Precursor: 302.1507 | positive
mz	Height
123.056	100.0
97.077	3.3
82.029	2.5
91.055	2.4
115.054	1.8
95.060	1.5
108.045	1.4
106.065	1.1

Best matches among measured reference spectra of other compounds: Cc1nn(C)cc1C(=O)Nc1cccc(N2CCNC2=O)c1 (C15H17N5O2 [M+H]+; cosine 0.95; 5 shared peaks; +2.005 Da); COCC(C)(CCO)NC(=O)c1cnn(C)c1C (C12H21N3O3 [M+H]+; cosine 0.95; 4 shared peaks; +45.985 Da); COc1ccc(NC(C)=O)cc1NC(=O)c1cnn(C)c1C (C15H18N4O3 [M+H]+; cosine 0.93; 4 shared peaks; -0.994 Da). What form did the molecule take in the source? [M+H]+. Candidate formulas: C16H19N3O3 (+2.6 ppm), C13H26ClF2NS (-2.8 ppm), C11H19F4N3O2 (+6.9 ppm), C16H22ClF2N (+8.4 ppm); 30 CHNOPSFCl formulas within 10 ppm. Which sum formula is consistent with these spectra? C16H19N3O3. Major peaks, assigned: 123.056 C6H7N2O+, 97.077 C5H9N2+. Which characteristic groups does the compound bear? carboxylic acid; amide; benzene ring; pyrazole. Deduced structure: Cc1c(C(=O)Nc2ccc(C(C)(C)C(=O)O)cc2)cnn1C. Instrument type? Bruker timsTOF Pro 2. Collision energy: 60 eV. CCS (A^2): 179.0.
